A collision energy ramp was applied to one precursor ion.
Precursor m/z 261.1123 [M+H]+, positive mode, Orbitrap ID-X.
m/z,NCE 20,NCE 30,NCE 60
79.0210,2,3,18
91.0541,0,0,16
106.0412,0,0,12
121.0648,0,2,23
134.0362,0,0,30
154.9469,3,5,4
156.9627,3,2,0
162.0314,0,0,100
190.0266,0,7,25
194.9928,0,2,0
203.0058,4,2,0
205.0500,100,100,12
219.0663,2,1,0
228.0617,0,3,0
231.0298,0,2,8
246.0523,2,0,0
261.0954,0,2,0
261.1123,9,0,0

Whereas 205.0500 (C11H9O4+) is the most intense fragment under gentle conditions, 162.0314 (C9H6O3+) prevails under harsh ones.
Question: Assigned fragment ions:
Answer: 205.0500 C11H9O4+; 190.0266 C10H6O4+; 162.0314 C9H6O3+; 134.0362 C8H6O2+; 91.0541 C7H7+
Question: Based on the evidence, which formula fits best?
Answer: C15H16O4
Question: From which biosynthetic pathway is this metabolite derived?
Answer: Shikimates and Phenylpropanoids > Coumarins > Simple coumarins
Question: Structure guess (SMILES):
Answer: COc1cc2ccc(=O)oc2c(CC=C(C)C)c1O
Question: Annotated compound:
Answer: Cedrelopsin
Question: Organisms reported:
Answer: Clausena excavata, Cedrelopsis grevei
